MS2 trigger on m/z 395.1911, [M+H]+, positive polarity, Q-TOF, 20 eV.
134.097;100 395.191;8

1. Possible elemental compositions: C21H31ClN2OS (-1.9 ppm), C15H30ClF3N2O4 (-2.0 ppm), C22H26N4OS (+2.8 ppm), C12H30ClF2N6O2P (+3.5 ppm); 96 CHNOPSFCl formulas within 10 ppm
2. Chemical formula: C22H26N4OS
3. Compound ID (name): N-({4-[({[2-(dimethylamino)phenyl]methyl}(methyl)amino)methyl]-1,3-thiazol-2-yl}methyl)benzamide
4. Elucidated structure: CN(Cc1csc(CNC(=O)c2ccccc2)n1)Cc1ccccc1N(C)C
